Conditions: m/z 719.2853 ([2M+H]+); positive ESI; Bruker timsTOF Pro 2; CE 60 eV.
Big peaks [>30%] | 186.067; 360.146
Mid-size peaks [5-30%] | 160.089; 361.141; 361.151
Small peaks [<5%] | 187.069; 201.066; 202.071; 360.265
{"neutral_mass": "359.1382", "precursor_ion": "C40H35N10O4+", "fragments": "360.146 C20H18N5O2+; 186.067 C10H8N3O+; 160.089 C9H10N3+", "formula": "C20H17N5O2", "rdbe": "15", "groups": "amide, benzene ring, pyridine, pyrazole", "name": "N-(2-cyclopropyl-1,3-benzoxazol-6-yl)-5-methyl-1-(pyridin-2-yl)-1H-pyrazole-4-carboxamide", "smiles": "Cc1c(C(=O)Nc2ccc3nc(C4CC4)oc3c2)cnn1-c1ccccn1"}
